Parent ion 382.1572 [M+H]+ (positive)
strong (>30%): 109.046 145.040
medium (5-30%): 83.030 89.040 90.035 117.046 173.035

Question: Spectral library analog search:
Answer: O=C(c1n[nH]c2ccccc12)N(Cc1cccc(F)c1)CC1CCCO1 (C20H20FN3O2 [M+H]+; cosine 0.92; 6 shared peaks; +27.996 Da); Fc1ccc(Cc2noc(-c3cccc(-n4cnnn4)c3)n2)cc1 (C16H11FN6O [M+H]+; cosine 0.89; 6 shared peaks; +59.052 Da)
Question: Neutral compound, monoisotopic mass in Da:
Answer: 381.1489
Question: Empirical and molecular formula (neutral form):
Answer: C21H20FN3O3
Question: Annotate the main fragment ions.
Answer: 109.046 C7H6F+
Question: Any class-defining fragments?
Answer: 109.046 = fluorobenzyl
Question: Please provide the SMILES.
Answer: O=C(c1n[nH]c2ccccc2c1=O)N1CCC(OCc2ccc(F)cc2)CC1
Question: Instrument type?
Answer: Bruker timsTOF Pro 2
Question: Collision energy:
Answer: 60 eV
Question: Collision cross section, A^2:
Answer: 185.7
